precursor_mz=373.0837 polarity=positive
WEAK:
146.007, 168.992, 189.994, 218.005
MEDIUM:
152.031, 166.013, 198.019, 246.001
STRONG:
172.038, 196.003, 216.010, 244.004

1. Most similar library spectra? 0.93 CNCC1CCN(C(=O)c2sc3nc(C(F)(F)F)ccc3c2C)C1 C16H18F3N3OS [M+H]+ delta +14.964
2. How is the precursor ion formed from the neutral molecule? [M+H]+
3. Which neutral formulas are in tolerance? C10H11F2N10O2P (-2.1 ppm), C16H15F3N2O3S (+2.4 ppm), C23H13FO4 (-9.0 ppm); 167 CHNOPSFCl formulas within 10 ppm
4. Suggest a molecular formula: C16H15F3N2O3S
5. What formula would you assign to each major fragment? 244.004 C10H5F3NOS+
6. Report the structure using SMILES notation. Cc1c(C(=O)N2CCCC(C(=O)O)C2)sc2nc(C(F)(F)F)ccc12
7. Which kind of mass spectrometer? Bruker timsTOF Pro 2
8. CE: 60 eV
9. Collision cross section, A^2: 181.3
